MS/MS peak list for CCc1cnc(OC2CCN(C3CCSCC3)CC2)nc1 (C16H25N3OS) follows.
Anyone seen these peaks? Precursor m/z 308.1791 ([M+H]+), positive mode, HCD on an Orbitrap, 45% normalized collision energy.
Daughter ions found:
<mass_to_charge>58.995 67.054 84.080 101.042 124.112 125.071 184.115</mass_to_charge>
<height>15 14 21 53 85 33 100</height>
